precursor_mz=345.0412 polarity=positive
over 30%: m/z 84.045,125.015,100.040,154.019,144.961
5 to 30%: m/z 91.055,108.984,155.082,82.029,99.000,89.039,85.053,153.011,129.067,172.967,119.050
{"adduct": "[M+H]+", "candidate_formulas": "C7H13ClF4N4O3S (+1.8 ppm), C14H14Cl2N2O4 (+2.5 ppm), C12H19Cl2FN2S2 (-3.3 ppm); 134 CHNOPSFCl formulas within 10 ppm", "formula": "C14H14Cl2N2O4", "fragments": "125.015 C7H6Cl+; 100.040 C4H6NO2+; 84.045 C4H6NO+", "smiles": "CC(Oc1ccc(Cl)cc1Cl)C(=O)N1CC2(CNC(=O)O2)C1", "name": "2-[2-(2,4-dichlorophenoxy)propanoyl]-5-oxa-2,7-diazaspiro[3.4]octan-6-one", "instrument": "Bruker timsTOF Pro 2", "collision_energy": "60 eV"}
